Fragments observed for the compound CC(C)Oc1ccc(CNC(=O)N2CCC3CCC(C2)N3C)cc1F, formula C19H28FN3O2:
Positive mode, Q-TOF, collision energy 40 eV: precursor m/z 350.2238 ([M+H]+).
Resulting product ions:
<peaks>
* 99.0558 4
* 111.0557 8
* 113.0713 4
* 125.0403 100
* 139.1234 3
* 141.1391 5
* 152.0950 2
* 167.1185 48
</peaks>
